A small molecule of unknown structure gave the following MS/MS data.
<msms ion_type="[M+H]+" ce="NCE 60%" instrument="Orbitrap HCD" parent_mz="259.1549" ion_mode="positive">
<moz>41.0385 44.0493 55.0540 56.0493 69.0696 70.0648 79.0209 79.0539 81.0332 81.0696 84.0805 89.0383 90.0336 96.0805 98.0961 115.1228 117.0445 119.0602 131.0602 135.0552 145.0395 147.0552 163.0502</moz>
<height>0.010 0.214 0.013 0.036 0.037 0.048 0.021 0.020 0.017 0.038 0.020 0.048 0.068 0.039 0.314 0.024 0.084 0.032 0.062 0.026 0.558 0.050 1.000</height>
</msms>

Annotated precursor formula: C14H19N4O+. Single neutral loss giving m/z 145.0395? C6H14N2. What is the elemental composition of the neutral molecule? C14H18N4O. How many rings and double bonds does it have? 8. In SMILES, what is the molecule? c1cccc2c(C(=O)NCC3CCCNC3)n[nH]c12.
